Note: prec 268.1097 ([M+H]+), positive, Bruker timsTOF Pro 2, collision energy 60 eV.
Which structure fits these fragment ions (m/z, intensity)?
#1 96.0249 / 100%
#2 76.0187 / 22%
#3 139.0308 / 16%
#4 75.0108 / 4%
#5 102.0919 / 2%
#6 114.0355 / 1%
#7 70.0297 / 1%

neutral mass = 267.1019
precursor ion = C12H15FN3O3+
fragments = 139.0308 C6H4FN2O+, 96.0249 C5H3FN+, 76.0187 C5H2N+, 75.0108 C5HN+
formula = C12H14FN3O3
rdbe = 7
groups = amide; pyridine; morpholine; aryl fluoride
smiles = CC1CN(C(=O)C(=O)Nc2ccc(F)cn2)CCO1
